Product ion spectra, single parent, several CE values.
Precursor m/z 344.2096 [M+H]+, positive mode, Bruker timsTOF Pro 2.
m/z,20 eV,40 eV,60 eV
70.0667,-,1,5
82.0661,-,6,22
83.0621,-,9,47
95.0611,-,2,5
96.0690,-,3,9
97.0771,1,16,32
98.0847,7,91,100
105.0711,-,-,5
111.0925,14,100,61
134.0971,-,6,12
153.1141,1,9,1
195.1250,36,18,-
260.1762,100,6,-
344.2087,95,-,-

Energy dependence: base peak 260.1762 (C15H22N3O+) at low CE -> 98.0847 (C5H10N2+) at high CE.
Key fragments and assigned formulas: 260.1762 C15H22N3O+; 195.1250 C9H15N4O+; 134.0971 C9H12N+; 111.0925 C6H11N2+; 98.0847 C5H10N2+; 97.0771 C5H9N2+; 83.0621 C4H7N2+; 82.0661 C5H8N+. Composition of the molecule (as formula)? C18H25N5O2. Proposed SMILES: Cc1nc(CN2CCN(CC(=O)Nc3c(C)cccc3C)CC2)no1.
